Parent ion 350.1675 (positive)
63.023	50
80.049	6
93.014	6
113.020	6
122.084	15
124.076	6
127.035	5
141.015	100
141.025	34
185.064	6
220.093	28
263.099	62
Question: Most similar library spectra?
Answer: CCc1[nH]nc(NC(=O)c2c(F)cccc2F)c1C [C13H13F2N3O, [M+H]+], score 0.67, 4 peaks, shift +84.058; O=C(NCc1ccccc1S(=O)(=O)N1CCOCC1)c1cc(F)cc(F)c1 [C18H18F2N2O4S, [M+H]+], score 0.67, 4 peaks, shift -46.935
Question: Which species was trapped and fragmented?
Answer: [M+H]+
Question: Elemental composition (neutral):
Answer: C18H21F2N3O2
Question: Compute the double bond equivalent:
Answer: 9
Question: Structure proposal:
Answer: Cn1cccc1C(CNC(=O)c1c(F)cccc1F)N1CCOCC1
Question: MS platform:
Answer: Orbitrap ID-X, MSn scans merged into one pseudo-MS2
Question: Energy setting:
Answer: merged NCE 15/20/40/60
